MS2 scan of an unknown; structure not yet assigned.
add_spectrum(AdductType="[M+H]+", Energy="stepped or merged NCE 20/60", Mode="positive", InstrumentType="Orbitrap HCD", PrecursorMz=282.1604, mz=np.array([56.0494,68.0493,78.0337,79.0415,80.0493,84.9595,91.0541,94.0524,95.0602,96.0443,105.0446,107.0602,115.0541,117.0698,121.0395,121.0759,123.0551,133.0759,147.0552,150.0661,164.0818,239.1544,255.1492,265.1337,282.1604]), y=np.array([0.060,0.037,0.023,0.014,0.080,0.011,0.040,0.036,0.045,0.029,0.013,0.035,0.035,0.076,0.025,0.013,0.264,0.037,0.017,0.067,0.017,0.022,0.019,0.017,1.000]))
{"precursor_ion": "C17H20N3O+", "formula": "C17H19N3O", "rdbe": "10", "smiles": "C1CN(c2ccncc2C(N)=O)CCC1c1ccccc1"}
